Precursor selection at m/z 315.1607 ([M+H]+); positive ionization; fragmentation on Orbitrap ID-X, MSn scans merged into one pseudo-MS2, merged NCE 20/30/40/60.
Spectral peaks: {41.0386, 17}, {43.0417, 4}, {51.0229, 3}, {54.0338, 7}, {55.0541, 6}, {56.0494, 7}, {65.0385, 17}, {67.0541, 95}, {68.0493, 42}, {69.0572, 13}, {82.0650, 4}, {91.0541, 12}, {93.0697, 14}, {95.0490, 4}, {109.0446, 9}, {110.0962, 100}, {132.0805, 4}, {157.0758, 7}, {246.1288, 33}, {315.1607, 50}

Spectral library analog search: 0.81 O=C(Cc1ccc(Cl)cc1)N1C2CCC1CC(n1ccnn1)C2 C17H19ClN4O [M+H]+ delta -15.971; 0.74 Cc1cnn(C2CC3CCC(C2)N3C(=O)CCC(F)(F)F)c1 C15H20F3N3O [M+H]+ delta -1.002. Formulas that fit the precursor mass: C9H23FN6O3S (-0.7 ppm), C16H23FO5 (+1.5 ppm), C17H19FN4O (-2.8 ppm), C11H27ClN4O2S (-2.9 ppm), C11H24ClFN4O3 (+4.2 ppm); 19 CHNOPSFCl formulas within 5 ppm. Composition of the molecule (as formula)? C17H19FN4O. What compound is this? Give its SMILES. O=C(Cc1ccc(F)cc1)N1C2CCC1CC(n1cncn1)C2.
